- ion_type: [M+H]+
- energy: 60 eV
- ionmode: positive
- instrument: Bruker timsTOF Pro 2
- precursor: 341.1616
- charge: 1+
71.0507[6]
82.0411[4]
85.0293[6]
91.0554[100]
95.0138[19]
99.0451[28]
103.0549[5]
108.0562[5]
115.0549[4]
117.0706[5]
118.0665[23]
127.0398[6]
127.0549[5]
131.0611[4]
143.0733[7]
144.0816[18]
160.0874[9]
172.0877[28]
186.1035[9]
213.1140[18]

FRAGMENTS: 172.0877 C10H10N3+, 99.0451 C5H7O2+, 91.0554 C7H7+
FORMULA: C18H20N4O3
RDBE: 11
SMILES: COC(=O)C1CC1C(=O)N1CCn2c(Cc3ccccc3)nnc2C1
